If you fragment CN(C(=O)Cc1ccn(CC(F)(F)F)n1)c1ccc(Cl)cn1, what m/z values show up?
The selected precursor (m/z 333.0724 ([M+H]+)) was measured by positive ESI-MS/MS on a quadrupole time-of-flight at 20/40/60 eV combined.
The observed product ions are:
big peaks (over 30%):
143.038	163.048
mid-size peaks (5 to 30%):
128.014	191.043	333.073
small peaks (up to 5%):
83.011	94.053	101.003	108.069	110.022	141.022
Ion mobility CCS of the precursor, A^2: 167.2
